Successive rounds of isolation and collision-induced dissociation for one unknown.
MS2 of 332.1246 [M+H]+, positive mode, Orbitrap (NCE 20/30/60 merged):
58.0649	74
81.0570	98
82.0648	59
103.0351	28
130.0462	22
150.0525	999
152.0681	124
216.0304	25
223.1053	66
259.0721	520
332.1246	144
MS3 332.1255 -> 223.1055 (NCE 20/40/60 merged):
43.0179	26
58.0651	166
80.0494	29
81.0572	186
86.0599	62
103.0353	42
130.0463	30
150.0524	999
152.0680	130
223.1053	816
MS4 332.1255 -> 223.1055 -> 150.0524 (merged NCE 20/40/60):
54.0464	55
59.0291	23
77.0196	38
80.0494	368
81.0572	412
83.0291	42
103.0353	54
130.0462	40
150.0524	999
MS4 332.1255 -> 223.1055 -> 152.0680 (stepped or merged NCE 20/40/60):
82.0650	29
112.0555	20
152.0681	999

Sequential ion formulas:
C11H21F3N3O3S+ -(C2H7NO2S)-> C9H14F3N2O+ -(C3H7NO)-> C6H7F3N+
C11H21F3N3O3S+ -(C2H7NO2S)-> C9H14F3N2O+ -(C3H5NO)-> C6H9F3N+
{"formula": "C11H20F3N3O3S", "smiles": "CCNC(=O)CN1CC(C(F)(F)F)C(S(=O)(=O)N(C)C)C1"}
